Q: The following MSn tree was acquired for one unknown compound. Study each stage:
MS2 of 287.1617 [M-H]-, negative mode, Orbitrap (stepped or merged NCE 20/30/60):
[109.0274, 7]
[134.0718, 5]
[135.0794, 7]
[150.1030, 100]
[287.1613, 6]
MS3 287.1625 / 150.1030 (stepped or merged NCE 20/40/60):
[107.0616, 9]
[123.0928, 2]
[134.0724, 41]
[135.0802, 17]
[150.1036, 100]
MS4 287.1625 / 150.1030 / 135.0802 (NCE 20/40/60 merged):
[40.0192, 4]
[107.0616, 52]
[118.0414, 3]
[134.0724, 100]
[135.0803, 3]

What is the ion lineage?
C14H19N6O-, minus C6H7N3O gives C8H12N3-, minus CH3 gives C7H9N3-
Q: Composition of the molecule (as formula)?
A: C14H20N6O
Q: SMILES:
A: Cn1cc(CNC(=O)Nc2cnc(C(C)(C)C)nc2)cn1
